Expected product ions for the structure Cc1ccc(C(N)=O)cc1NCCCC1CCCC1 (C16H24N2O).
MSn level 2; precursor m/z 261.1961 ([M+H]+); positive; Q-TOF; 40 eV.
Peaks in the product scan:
# strong
108.0809 [C7H10N+] / 93.0576 [C6H7N+]
# medium
151.0866 [C8H11N2O+] / 134.0601 [C8H8NO+] / 106.0653 [C7H8N+] / 91.0544 [C7H7+] / 69.0700 [C5H9+]
# weak
150.0788 [C8H10N2O+] / 117.0338 [C8H5O+]
CCS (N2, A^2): 173.1
